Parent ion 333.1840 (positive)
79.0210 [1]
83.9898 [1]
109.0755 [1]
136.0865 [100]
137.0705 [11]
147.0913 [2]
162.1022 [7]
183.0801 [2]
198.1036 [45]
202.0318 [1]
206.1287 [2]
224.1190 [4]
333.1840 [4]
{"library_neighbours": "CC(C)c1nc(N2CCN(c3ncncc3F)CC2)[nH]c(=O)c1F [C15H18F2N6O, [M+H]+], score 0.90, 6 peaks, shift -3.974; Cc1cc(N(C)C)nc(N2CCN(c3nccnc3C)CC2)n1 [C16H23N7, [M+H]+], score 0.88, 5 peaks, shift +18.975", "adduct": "[M+H]+", "formula": "C16H21FN6O", "smiles": "Cc1ccnc(N2CCN(c3nc(C(C)C)c(F)c(=O)[nH]3)CC2)n1", "instrument": "Orbitrap ID-X", "collision_energy": "NCE 45%"}
